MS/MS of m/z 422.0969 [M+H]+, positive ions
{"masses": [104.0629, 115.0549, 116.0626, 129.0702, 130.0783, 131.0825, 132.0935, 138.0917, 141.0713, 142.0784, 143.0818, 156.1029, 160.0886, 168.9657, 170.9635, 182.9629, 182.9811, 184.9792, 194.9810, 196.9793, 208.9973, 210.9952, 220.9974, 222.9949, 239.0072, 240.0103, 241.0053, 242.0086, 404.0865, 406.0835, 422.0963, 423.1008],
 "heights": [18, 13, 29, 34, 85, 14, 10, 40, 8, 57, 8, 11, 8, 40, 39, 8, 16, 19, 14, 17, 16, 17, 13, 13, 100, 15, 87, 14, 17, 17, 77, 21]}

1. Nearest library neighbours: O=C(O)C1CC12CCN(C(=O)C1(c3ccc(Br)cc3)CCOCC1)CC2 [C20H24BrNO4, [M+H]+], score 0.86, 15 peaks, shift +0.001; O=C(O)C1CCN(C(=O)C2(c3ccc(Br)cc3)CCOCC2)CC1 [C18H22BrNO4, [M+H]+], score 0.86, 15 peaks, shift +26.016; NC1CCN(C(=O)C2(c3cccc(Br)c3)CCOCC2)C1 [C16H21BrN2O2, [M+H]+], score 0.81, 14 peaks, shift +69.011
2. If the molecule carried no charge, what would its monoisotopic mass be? 421.0889
3. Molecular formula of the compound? C20H24BrNO4
4. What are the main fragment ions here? 239.0072 C11H12BrO+, 168.9657 C7H6Br+, 142.0784 C11H10+, 138.0917 C8H12NO+, 130.0783 C10H10+
5. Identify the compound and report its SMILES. O=C(O)C1CC12CCN(C(=O)C1(c3cccc(Br)c3)CCOCC1)CC2
6. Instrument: Bruker timsTOF Pro 2
7. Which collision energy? 20/40/60 eV combined
8. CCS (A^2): 188.2
